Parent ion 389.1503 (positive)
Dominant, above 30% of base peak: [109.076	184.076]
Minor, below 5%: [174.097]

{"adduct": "[M+K]+", "candidate_formulas": "C16H23FN6O2 (+1.4 ppm), C19H22N6O (+4.7 ppm), C11H23F5N6O (+5.1 ppm), C14H22F4N6 (+8.4 ppm), C18H26N2O5 (+8.5 ppm); 42 CHNOPSFCl formulas within 10 ppm", "formula": "C19H22N6O", "precursor_ion": "C19H22KN6O+", "smiles": "CN1C(=O)CCC(CNc2ccnc3ccncc23)C1c1cnn(C)c1", "instrument": "Bruker timsTOF Pro 2", "collision_energy": "60 eV", "ccs": "194.3"}
